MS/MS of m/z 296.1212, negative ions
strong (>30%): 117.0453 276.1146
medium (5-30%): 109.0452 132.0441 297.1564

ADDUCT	[M-H]-
CANDIDATE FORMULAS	C14H17F2N3O2 (-1.4 ppm), C17H16FN3O (+2.5 ppm), C12H22F2NO3P (-6.9 ppm); 26 CHNOPSFCl formulas within 10 ppm
FORMULA	C17H16FN3O
NEUTRAL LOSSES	FH (hydrogen fluoride) to 276.1146
GROUPS	amide, benzene ring, imidazole, aryl fluoride
SMILES	O=C(Cc1ccccc1F)NCCn1cnc2ccccc21
INSTRUMENT	Bruker timsTOF Pro 2
COLLISION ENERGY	20 eV
CCS	182.7
